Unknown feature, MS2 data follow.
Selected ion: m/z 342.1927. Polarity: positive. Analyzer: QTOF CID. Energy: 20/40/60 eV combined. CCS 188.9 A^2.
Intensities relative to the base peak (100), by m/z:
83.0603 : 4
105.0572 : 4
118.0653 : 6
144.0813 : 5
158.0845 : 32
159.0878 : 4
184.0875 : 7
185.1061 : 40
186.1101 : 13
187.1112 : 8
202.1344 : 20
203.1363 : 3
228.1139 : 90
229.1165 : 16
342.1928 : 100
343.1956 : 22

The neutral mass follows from [M+H]+ as 342.1927 - 1.0073 = 341.1854 Da.
Accurate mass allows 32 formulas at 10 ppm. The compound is C18H23N5O2 (+0.7 ppm, 10 rings plus double bonds).
Assign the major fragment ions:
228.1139 C13H14N3O+, loss of C5H10N2O
202.1344 C12H16N3+, loss of C6H8N2O2
185.1061 C12H13N2+, loss of C6H11N3O2
184.0875 C11H10N3+, loss of C7H14N2O2
158.0845 C10H10N2+, loss of C8H14N3O2
118.0653 C8H8N+, loss of C10H16N4O2
83.0603 C4H7N2+, loss of C14H17N3O2
Fragment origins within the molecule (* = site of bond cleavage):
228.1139 *C(=O)NC(C)c1ccc(-n2ccnc2C)cc1
202.1344 *NC(C)c1ccc(-n2ccnc2C)cc1
185.1061 *C(C)c1ccc(-n2ccnc2C)cc1
158.0845 *c1ccc(-n2ccnc2C)cc1
Structure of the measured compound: 1-{1-[4-(2-methyl-1H-imidazol-1-yl)phenyl]ethyl}-3-(1-methyl-2-oxopyrrolidin-3-yl)urea, C18H23N5O2, Cc1nccn1-c1ccc(C(C)NC(=O)NC2CCN(C)C2=O)cc1.
